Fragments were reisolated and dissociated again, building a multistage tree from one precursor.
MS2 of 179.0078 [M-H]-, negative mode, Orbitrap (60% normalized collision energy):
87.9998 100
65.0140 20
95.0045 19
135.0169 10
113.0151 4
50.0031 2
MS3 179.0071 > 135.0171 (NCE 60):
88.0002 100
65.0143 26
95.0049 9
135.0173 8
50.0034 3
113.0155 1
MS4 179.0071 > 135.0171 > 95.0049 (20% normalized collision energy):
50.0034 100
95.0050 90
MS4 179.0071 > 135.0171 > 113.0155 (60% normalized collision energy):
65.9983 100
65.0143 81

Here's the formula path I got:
C5H2F3N2O2- -(CO2)-> C4H2F3N2- -(F2H2)-> C4FN2-
- Chemical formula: C5H3F3N2O2
- SMILES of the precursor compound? O=C(O)c1nc[nH]c1C(F)(F)F
